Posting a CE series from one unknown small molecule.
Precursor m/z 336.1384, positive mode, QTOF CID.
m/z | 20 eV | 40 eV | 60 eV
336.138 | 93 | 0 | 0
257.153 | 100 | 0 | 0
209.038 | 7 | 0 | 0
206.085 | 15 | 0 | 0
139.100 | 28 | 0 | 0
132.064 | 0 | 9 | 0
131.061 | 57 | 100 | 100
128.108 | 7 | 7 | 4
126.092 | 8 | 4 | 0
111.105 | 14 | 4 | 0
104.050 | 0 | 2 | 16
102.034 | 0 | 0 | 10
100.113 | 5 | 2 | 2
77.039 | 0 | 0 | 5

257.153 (C15H19N3O+) dominates at low energy and 131.061 (C8H7N2+) at high energy.
adduct	[M+H]+
fragments	257.153 C15H19N3O+; 139.100 C8H13NO+; 131.061 C8H7N2+; 111.105 C7H13N+; 104.050 C7H6N+
formula	C16H21N3O3S
smiles	CC1CCN(C(=O)CN(c2cccc(C#N)c2)S(C)(=O)=O)CC1
name	N-(3-cyanophenyl)-N-[2-(4-methylpiperidin-1-yl)-2-oxoethyl]methanesulfonamide
